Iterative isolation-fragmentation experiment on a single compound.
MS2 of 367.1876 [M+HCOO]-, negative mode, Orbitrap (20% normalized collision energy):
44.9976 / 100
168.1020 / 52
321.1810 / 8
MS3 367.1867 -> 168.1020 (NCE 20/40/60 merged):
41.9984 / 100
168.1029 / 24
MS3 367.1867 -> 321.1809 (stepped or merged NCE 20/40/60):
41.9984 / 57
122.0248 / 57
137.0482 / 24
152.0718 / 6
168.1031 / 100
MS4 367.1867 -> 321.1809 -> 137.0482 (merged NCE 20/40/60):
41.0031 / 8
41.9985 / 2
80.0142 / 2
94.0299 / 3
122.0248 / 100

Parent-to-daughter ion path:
C18H27N2O6- -(C9H13NO4)-> C9H14NO2-
C18H27N2O6- -(CH2O2)-> C17H25N2O4- -(C10H18NO2)-> C7H7NO2-
- Assigned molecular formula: C17H26N2O4
- Compound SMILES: COc1ccc(NC(=O)NCC(O)C2CCCCC2)c(OC)c1
